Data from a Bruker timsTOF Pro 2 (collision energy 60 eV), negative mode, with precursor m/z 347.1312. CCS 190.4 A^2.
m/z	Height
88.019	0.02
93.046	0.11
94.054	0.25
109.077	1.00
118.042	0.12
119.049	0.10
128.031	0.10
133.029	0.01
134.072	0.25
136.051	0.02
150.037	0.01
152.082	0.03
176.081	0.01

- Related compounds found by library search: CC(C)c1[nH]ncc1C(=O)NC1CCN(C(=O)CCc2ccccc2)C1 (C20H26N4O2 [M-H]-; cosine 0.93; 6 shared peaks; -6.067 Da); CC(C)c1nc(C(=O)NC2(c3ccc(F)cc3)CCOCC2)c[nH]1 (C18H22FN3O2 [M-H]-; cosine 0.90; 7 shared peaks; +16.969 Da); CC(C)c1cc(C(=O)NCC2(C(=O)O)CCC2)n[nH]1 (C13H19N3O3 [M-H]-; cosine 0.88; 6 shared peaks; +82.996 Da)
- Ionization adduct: [M-H]-
- Formulas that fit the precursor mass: C17H18F2N4O2 (-3.8 ppm), C12H24N6O2S2 (-5.0 ppm), C14H27F3O2S2 (-5.7 ppm), C16H25FO5S (-6.3 ppm), C12H18F2N6O4 (+7.8 ppm); 72 CHNOPSFCl formulas within 10 ppm
- what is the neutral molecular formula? C17H18F2N4O2
- Identify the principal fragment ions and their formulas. 134.072 C7H8N3-, 128.031 C6H4F2N-, 109.077 C6H9N2-, 94.054 C5H6N2-, 93.046 C5H5N2-
- Inferred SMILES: CC(C)c1[nH]ncc1C(=O)NC1CC(=O)N(c2c(F)cccc2F)C1
